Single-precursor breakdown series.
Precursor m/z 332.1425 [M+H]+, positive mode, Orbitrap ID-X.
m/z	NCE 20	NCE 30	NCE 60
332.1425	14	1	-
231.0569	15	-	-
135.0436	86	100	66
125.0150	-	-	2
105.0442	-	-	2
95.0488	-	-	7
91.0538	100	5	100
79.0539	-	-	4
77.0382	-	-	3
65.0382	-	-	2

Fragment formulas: 135.0436 C8H7O2+; 91.0538 C7H7+. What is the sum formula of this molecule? C17H21N3O2S. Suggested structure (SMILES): C1CC(c2nnc(CC)s2)CCN1C(=O)c1ccccc1OC.
